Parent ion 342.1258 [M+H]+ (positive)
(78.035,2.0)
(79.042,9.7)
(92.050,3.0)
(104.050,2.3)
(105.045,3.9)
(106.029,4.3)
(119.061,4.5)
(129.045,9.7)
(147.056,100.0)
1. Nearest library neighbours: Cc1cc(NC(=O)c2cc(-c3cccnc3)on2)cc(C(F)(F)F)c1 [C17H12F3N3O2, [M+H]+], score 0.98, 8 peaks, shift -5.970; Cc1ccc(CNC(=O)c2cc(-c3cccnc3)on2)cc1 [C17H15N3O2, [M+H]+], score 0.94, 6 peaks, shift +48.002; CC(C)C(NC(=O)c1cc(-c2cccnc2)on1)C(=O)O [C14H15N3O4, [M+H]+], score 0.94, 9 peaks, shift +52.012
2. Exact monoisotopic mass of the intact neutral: 341.1176
3. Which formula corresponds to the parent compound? C18H16FN3O3
4. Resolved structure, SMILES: CC(C)Oc1ccc(F)cc1NC(=O)c1cc(-c2cccnc2)on1
5. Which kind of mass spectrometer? Bruker timsTOF Pro 2
6. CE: 40 eV
7. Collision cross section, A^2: 194.3
